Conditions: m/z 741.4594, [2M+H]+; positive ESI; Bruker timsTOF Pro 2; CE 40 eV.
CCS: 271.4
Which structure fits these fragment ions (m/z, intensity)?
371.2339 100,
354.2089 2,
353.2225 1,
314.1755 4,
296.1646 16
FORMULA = C22H30N2O3
NAME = N-[(4-{[(2R)-2-hydroxypropyl]carbamoyl}phenyl)methyl]adamantane-1-carboxamide
SMILES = CC(O)CNC(=O)c1ccc(CNC(=O)C23CC4CC(CC(C4)C2)C3)cc1
